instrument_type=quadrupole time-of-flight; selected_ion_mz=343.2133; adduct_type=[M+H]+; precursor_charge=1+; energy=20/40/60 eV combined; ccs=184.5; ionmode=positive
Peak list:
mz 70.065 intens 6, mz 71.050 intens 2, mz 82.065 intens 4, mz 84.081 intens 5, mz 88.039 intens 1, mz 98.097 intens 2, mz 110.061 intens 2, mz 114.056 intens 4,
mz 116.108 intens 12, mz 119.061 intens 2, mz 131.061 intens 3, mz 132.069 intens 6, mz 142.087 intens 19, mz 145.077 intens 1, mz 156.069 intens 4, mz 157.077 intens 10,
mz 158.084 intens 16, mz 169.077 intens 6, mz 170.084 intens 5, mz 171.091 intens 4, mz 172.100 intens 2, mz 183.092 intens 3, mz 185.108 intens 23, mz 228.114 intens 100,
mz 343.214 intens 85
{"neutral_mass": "342.2056", "precursor_ion": "C19H27N4O2+", "fragments": "228.114 C13H14N3O+, 185.108 C12H13N2+, 142.087 C7H12NO2+", "diagnostic_ions": "84.081 = tetrahydropyridinium (piperidine type)", "formula": "C19H26N4O2", "rdbe": "9", "groups": "methoxy, urea, benzene ring, piperidine, imidazole", "smiles": "COC1CCN(C(=O)N2CCC(c3nc4ccccc4[nH]3)CC2)CC1", "name": "2-[1-(4-methoxypiperidine-1-carbonyl)piperidin-4-yl]-1H-1,3-benzodiazole"}
